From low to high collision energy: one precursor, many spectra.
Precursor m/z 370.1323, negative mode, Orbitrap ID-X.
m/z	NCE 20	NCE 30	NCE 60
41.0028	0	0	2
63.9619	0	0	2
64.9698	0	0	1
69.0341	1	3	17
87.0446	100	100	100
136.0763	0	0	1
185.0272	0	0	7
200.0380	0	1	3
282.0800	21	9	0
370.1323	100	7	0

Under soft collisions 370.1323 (C17H24NO6S-) leads; under hard collisions 87.0446 (C4H7O2-) leads.
adduct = [M-H]-
fragments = 282.0800 C13H16NO4S-; 87.0446 C4H7O2-; 69.0341 C4H5O-
formula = C17H25NO6S
name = 2-{4-hydroxy-1-[3-(methoxymethyl)benzenesulfonyl]piperidin-4-yl}-2-methylpropanoic acid
smiles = COCc1cccc(S(=O)(=O)N2CCC(O)(C(C)(C)C(=O)O)CC2)c1
